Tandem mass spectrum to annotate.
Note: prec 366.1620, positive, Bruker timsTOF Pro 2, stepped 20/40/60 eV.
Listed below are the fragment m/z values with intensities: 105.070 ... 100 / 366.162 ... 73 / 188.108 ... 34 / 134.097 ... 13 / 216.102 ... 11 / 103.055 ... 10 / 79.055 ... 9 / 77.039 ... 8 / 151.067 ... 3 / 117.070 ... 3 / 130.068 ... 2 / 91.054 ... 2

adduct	[M+H]+
formula	C21H20FN3O2
smiles	Cc1ccc(-c2noc(C3CC(=O)N(CCc4ccccc4)C3)n2)cc1F
name	4-[3-(3-fluoro-4-methylphenyl)-1,2,4-oxadiazol-5-yl]-1-(2-phenylethyl)pyrrolidin-2-one
